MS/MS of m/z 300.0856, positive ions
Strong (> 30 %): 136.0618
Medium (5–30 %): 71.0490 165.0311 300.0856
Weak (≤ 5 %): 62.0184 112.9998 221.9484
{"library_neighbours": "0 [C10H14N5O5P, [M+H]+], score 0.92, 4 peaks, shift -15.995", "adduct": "[M+H]+", "candidate_formulas": "C10H14N5O4P (-0.1 ppm), C11H22ClNO2S2 (+0.9 ppm), C14H15F2NO2S (-2.8 ppm), C16H13NO5 (-3.5 ppm), C14H12F3NO3 (+4.7 ppm); 21 CHNOPSFCl formulas within 5 ppm", "formula": "C10H14N5O4P", "fragments": "165.0311 C5H10O4P+, 136.0618 C5H6N5+, 71.0490 C4H7O+", "class": "Organoheterocyclic compounds > Imidazopyrimidines > Purines and purine derivatives", "smiles": "OP(=O)(O)COC1(Cn2cnc3cnc(N)nc32)CC1", "name": "Besifovir", "instrument": "Orbitrap ID-X", "collision_energy": "NCE 20%"}
